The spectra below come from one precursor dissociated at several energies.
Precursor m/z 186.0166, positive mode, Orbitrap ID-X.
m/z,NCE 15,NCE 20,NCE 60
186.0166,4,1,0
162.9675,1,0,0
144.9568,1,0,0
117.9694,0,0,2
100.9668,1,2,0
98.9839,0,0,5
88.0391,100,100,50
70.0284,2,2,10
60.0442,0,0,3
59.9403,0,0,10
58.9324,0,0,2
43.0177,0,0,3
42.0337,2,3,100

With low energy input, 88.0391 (C3H6NO2+) is the prominent product ion; with high energy input, 42.0337 (C2H4N+) is.
Question: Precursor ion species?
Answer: [M+H]+
Question: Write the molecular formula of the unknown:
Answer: C3H8NO6P
Question: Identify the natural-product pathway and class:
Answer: Amino acids and Peptides; Small peptides; Aminoacids
Question: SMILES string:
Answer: NC(COP(=O)(O)O)C(=O)O
Question: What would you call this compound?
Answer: dl-O-Phosphoserine
